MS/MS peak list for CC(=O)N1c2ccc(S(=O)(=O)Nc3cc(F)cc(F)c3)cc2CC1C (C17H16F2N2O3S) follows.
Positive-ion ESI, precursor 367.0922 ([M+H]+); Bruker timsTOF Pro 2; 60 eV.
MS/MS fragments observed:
175.100:5,160.077:4,148.077:9,133.089:12,132.082:14,131.073:3,130.066:3,118.066:100,117.058:13,105.070:2,91.055:7
Ion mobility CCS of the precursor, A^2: 187.4
